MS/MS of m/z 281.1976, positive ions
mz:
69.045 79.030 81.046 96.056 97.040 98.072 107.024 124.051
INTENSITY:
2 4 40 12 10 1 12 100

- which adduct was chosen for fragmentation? [M+H]+
- Formula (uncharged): C14H24N4O2
- Molecular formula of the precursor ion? C14H25N4O2+
- Equivalents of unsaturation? 5
- Propose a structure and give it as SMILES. CCC(C)n1ncc(NC(=O)NC2CCOCC2)c1C
- Which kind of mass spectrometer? Bruker timsTOF Pro 2
- CE: 60 eV
- Collision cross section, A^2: 176.8
